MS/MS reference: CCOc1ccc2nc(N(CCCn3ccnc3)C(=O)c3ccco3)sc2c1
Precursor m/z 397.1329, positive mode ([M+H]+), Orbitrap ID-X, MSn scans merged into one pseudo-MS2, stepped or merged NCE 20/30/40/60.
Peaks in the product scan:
#mz | Intensity
67.0178 | 0.03
95.0127 | 1.00
205.0433 | 0.02
234.0822 | 0.03
301.0643 | 0.05
329.0953 | 0.47
397.1335 | 0.05
